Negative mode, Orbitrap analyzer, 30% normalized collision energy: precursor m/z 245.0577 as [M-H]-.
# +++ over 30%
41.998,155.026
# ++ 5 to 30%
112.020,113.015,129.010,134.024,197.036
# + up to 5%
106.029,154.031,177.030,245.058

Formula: C9H11FN2O5
Smiles: O=c1[nH]c(=O)n(C2CC(O)C(CO)O2)cc1F
Name: floxuridine
